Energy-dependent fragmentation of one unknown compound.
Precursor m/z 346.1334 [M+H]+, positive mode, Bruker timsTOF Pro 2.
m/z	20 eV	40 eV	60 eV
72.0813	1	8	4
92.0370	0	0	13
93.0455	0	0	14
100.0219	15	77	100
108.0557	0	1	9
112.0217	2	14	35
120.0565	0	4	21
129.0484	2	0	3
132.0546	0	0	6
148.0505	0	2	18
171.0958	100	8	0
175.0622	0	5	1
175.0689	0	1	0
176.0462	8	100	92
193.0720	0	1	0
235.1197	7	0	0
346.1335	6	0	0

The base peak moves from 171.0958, C8H15N2S+, at the lowest energy to 100.0219, C4H6NS+, at the highest.
Formula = C16H19N5O2S
Smiles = CC(C)N(CCc1nccs1)C(=O)c1cnc2c(cnn2C)c1O
